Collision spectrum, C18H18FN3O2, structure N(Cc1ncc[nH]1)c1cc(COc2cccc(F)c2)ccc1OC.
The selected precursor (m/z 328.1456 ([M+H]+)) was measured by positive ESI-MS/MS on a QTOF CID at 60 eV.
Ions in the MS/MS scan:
Abundant [over 30%]: 122.060 [C7H8NO+]; 200.082 [C11H10N3O+]. Less abundant [5 to 30%]: 81.045 [C4H5N2+]; 93.058 [C6H7N+]; 94.065 [C6H8N+]; 121.053 [C7H7NO+]; 134.060 [C8H8NO+]; 136.076 [C8H10NO+]; 172.088. Low abundance [up to 5%]: 77.039 [C6H5+]; 94.041; 133.053 [C8H7NO+]; 156.069; 157.075 [C10H9N2+]; 184.087 [C11H10N3+]; 185.095 [C13H13O+].
CCS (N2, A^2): 171.7
